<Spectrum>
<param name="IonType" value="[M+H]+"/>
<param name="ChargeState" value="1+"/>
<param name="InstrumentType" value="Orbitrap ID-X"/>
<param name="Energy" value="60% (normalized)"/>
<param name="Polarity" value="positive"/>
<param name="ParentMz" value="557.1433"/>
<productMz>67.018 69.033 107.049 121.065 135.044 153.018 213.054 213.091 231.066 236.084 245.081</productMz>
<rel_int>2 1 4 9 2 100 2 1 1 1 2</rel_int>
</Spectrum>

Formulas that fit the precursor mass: C34H22FN2O3P (+1.5 ppm), C31H24O10 (-1.7 ppm), C36H17FN4O2 (+4.4 ppm); 366 CHNOPSFCl formulas within 5 ppm. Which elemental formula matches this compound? C31H24O10. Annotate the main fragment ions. 153.018 C7H5O4+, 121.065 C8H9O+, 107.049 C7H7O+. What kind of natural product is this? Shikimates and Phenylpropanoids > Flavonoids. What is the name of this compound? Sikokianin C. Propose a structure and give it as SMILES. c1cc(C2Oc3cc(O)cc(O)c3C(=O)C2C2C(=O)c3c(O)cc(O)cc3OC2c2ccc(O)cc2)ccc1OC. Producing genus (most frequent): Wikstroemia.
